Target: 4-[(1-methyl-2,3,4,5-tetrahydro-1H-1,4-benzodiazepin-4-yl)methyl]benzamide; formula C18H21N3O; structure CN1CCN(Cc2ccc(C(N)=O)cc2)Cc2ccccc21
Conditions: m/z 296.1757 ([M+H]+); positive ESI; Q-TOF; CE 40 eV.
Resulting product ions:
[x=91.0546 | I=10 | label=C7H7+; x=93.0701 | I=3 | label=C7H9+; x=105.0701 | I=4 | label=C8H9+; x=106.0656 | I=35 | label=C7H8N+; x=117.0576 | I=2 | label=C8H7N+; x=118.0657 | I=24 | label=C8H8N+; x=120.0810 | I=18 | label=C8H10N+; x=130.0652 | I=3 | label=C9H8N+; x=131.0734 | I=16 | label=C9H9N+; x=132.0805 | I=10 | label=C9H10N+; x=133.0891 | I=16 | label=C9H11N+; x=134.0605 | I=29 | label=C8H8NO+; x=134.0971 | I=100 | label=C9H12N+; x=146.0971 | I=18 | label=C10H12N+; x=147.0940 | I=10 | label=C9H11N2+; x=148.1128 | I=38 | label=C10H14N+]
